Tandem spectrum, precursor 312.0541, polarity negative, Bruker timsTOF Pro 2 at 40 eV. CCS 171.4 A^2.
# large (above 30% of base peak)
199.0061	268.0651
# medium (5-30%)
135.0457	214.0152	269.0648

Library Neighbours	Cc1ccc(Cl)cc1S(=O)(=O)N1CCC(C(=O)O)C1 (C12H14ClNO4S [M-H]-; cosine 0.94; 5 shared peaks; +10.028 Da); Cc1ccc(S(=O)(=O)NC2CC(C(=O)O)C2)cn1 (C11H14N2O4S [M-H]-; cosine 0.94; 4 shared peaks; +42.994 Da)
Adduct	[M-H]-
Formula	C13H15NO6S
Precursor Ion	C13H14NO6S-
Groups	carboxylic acid; sulfonamide; benzene ring; pyrrolidine
Smiles	O=C(O)C1CCN(S(=O)(=O)c2ccc3c(c2)OCCO3)C1
